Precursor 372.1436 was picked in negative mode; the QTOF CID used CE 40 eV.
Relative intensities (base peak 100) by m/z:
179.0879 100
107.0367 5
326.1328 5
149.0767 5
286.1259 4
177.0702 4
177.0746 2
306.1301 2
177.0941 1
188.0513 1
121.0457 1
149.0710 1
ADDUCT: [M+HCOO]-
FORMULA: C17H20F3NO2
SMILES: C1(CNC(=O)C2CC2C(F)F)(c2cccc(F)c2)CCOCC1
